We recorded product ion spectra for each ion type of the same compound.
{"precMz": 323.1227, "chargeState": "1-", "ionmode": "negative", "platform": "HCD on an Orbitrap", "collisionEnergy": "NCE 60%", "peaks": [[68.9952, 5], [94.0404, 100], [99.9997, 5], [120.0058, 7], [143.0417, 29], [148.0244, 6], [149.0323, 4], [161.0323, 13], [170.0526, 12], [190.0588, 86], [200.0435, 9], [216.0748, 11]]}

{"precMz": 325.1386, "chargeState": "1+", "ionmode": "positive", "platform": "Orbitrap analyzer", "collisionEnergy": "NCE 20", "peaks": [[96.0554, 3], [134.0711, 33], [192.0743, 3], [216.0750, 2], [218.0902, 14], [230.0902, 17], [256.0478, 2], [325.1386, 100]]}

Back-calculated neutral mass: 324.1300 from 323.1227 as [M-H]-, 324.1313 from 325.1386 as [M+H]+.
FORMULA	C14H15F3N6
FRAGMENTS	from the [M-H]- precursor, 190.0588 C7H7F3N3-; 170.0526 C7H6F2N3-; 161.0323 C6H4F3N2-; 143.0417 C6H5F2N2-; 94.0404 C4H4N3-
SMILES	Cc1nc(N(C)C2CN(c3cnccn3)C2)cc(C(F)(F)F)n1
